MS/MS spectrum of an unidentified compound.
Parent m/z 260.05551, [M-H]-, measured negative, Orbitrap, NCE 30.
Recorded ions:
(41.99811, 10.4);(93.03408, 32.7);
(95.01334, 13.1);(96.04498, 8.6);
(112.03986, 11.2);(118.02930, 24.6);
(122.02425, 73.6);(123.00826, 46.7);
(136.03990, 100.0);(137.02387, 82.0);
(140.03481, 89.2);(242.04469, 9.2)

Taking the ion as [M-H]-, the neutral mass is 260.05551 + 1.0073 = 261.0628 Da.
There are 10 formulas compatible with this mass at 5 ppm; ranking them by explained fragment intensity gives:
C11H13F2NO2S -2.8 ppm, 100%
C13H11NO5 -3.6 ppm, 100%
C8H12ClN5O3 -0.3 ppm, 98%
Tie-break: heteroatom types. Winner C13H11NO5 (-3.6 ppm, RDBE 9); runner-up C11H13F2NO2S needs more element kinds.
Identify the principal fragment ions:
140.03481 C6H6NO3-, loss of C7H4O2
137.02387 C7H5O3-, loss of C6H5NO2
136.03990 C7H6NO2-, loss of C6H4O3
123.00826 C6H3O3-, loss of C7H7NO2
122.02425 C6H4NO2-, loss of C7H6O3
118.02930 C7H4NO-, loss of C6H6O4
93.03408 C6H5O-, loss of C7H5NO4
Structural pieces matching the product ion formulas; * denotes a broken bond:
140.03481 *NC1=CC(=O)C2OC2C1O
136.03990 *NC(=O)c1ccccc1O
123.00826 *C1=CC(=O)C2OC2C1O
122.02425 *NC1=CC(=O)C2OC2C1*
The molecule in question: (+)-DHMEQ (C13H11NO5), SMILES O=C(NC1=CC(=O)C2OC2C1O)c1ccccc1O.
